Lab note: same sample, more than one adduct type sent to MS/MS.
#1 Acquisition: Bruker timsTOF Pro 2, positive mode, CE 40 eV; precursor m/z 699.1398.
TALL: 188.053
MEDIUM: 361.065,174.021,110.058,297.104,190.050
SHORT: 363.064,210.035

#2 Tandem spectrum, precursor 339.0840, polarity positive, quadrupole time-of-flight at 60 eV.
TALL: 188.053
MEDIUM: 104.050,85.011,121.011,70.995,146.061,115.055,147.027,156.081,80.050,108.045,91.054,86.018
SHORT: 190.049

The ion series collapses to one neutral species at 338.0753 from 699.1398 as [2M+Na]+, 338.0767 from 339.0840 as [M+H]+.
{"formula": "C15H18N2O3S2", "fragments": "from the [M+H]+ precursor, 188.053 C11H10NS+", "smiles": "Cc1nc(-c2ccccc2)sc1CS(=O)(=O)CC(=O)N(C)C"}
